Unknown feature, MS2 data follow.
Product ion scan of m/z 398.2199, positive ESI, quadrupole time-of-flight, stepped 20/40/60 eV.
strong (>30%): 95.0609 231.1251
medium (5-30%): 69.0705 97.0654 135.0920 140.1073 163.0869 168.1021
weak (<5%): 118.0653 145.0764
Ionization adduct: [M+H]+. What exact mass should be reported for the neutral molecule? 397.2114. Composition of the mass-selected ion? C21H28N5O3+. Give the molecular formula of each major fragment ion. 231.1251 C12H15N4O+, 168.1021 C9H14NO2+, 95.0609 C5H7N2+. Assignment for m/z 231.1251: C12H15N4O+. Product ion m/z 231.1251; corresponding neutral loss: C9H13NO2. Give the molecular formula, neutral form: C21H27N5O3. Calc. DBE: 11. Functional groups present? amide; benzene ring; pyrazole. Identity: 2-(cyclopentylformamido)-N-{3-[2-(1H-pyrazol-1-yl)propanamido]phenyl}propanamide. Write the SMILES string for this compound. CC(NC(=O)C1CCCC1)C(=O)Nc1cccc(NC(=O)C(C)n2cccn2)c1.
